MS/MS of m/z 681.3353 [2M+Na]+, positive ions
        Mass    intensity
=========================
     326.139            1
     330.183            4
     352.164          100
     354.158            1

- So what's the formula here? C18H23N3O3
- Instrument: Bruker timsTOF Pro 2
- Which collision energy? 40 eV
- Collision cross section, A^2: 262.7
